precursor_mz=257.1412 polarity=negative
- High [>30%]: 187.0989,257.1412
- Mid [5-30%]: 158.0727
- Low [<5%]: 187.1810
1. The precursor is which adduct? [M-H]-
2. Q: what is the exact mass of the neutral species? 258.1481
3. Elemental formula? C14H18N4O
4. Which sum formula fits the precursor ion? C14H17N4O-
5. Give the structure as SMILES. n1c(-c2ccccc2)n[nH]c1CCNC(=O)CCC
6. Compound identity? N-[2-(3-phenyl-1H-1,2,4-triazol-5-yl)ethyl]butanamide
7. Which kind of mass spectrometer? Bruker timsTOF Pro 2
8. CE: 20 eV
9. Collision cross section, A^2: 167.0
